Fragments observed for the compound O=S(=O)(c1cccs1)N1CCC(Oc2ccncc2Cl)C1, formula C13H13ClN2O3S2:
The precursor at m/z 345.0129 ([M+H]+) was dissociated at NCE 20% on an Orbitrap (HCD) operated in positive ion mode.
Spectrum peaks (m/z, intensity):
130.0051 816
146.9567 209
216.0146 999
345.0121 103
